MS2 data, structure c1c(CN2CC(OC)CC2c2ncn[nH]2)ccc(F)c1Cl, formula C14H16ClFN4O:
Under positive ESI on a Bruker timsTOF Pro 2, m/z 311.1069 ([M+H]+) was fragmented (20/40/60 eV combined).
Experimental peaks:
HIGH: 143.007 [C7H5ClF+]; 311.107 [C14H17ClFN4O+]
MID: 107.030 [C7H4F+]; 135.067; 242.074 [C12H14ClFNO+]
LOW: 108.037 [C7H5F+]; 116.991; 167.093 [C7H11N4O+]; 210.048 [C11H10ClFN+]; 279.081 [C13H13ClFN4+]
